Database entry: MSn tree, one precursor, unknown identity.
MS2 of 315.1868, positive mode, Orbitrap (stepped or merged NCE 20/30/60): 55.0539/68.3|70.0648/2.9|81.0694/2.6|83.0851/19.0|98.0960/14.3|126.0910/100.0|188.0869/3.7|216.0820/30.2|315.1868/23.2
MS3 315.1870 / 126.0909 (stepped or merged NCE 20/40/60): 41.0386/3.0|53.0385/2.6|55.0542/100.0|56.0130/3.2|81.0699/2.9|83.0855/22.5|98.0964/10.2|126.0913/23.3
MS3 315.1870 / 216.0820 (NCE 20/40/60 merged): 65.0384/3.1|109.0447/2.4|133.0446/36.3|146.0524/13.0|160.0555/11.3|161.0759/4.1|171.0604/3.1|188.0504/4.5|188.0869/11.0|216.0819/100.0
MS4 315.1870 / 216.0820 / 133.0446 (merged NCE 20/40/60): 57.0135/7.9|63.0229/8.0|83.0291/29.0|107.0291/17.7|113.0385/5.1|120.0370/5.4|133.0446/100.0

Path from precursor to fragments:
C19H24FN2O+, minus C12H12FN gives C7H12NO+
C19H24FN2O+, minus C6H13N gives C13H11FNO+
1. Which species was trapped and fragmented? [M+H]+
2. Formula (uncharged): C19H23FN2O
3. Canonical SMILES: C1CCCN(C(=O)c2cc(-c3ccc(F)cc3)cn2CC)CC1
4. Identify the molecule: 1-[1-ETHYL-4-(4-FLUOROPHENYL)-1H-PYRROLE-2-CARBONYL]AZEPANE
